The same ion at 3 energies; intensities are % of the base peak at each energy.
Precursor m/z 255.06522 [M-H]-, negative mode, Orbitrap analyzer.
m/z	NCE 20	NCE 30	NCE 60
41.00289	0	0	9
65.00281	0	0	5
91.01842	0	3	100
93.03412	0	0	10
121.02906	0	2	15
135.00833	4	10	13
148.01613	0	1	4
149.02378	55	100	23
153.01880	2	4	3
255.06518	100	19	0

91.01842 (C6H3O-) becomes the base peak at high energy, while 255.06518 (C15H11O4-) holds that role at low energy.
Label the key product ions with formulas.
149.02378 C8H5O3-; 135.00833 C7H3O3-; 121.02906 C7H5O2-; 91.01842 C6H3O-
Top-ranked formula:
C15H12O4
Natural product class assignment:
Shikimates and Phenylpropanoids; Isoflavonoids; Isoflavanones
Propose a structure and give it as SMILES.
O=C1c2ccc(O)cc2OCC1c1ccc(O)cc1
Best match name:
dihydrodaidzein
